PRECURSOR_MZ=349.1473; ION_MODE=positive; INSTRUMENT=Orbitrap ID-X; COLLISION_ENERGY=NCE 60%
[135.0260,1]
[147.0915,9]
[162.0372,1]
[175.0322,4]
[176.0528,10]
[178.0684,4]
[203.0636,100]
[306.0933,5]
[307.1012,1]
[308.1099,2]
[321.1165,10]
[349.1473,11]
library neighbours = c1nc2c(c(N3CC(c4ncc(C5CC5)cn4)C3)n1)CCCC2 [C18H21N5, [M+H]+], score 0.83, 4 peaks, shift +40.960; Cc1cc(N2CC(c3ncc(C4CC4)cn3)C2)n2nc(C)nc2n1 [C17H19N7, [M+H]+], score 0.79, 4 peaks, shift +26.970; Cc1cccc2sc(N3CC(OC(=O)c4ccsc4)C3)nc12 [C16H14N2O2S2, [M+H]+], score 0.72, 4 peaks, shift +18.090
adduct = [M+H]+
neutral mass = 348.1409
formula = C20H20N4S
fragments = 321.1165 C18H17N4S+; 203.0636 C11H11N2S+; 147.0915 C9H11N2+
neutral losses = C2H4 (ethylene) to 321.1165
groups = benzene ring, thiophene, imidazole, pyrimidine
smiles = Cc1nc(-n2cnc3cc(C)c(C)cc32)c2c3c(sc2n1)CCCC3
name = 4-(5,6-dimethyl-1H-benzimidazol-1-yl)-2-methyl-5,6,7,8-tetrahydro[1]benzothieno[2,3-d]pyrimidine
